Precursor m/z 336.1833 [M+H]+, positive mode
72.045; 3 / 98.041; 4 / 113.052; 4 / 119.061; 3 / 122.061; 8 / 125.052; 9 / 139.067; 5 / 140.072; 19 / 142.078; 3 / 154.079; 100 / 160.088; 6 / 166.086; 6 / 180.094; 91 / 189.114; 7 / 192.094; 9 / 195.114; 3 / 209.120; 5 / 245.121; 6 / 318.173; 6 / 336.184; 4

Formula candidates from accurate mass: C16H22FN5O2 (+0.8 ppm), C19H21N5O (+4.2 ppm), C13H26FN5O2S (-9.3 ppm); 25 CHNOPSFCl formulas within 10 ppm. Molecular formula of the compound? C16H22FN5O2. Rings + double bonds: 8. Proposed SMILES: Cc1nc(C)c(F)c(N2CC(N3CC(C(=O)N(C)C)CC3=O)C2)n1. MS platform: Bruker timsTOF Pro 2. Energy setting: 40 eV. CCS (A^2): 181.9.
